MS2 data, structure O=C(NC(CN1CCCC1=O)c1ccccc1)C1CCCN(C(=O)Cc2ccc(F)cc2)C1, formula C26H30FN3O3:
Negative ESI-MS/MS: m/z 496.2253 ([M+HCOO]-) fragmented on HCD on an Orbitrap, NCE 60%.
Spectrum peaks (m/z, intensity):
 ProductMz         RA
=====================
   44.9977       0.47
   83.0499       0.09
   84.0450       1.00
  126.0920       0.15
  229.1342       0.87
  314.1867       0.25
